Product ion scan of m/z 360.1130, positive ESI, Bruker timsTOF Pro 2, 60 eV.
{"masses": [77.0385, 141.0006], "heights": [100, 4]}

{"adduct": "[M+H]+", "neutral_mass": "359.1052", "candidate_formulas": "C17H23Cl2NO3 (+0.6 ppm), C16H17N5O3S (+1.4 ppm), C15H19ClFN3O4 (+2.5 ppm), C14H27Cl2NO3S (-8.8 ppm), C16H22FNO3S2 (+8.9 ppm); 92 CHNOPSFCl formulas within 10 ppm", "formula": "C16H17N5O3S", "precursor_ion": "C16H18N5O3S+", "diagnostic_ions": "77.0385 = phenyl", "groups": "sulfonamide, benzene ring, pyrrolidine, pyrazole", "smiles": "Cc1c[nH]nc1-c1noc(C2CCCN2S(=O)(=O)c2ccccc2)n1", "name": "5-[(2R)-1-(benzenesulfonyl)pyrrolidin-2-yl]-3-(4-methyl-1H-pyrazol-3-yl)-1,2,4-oxadiazole"}
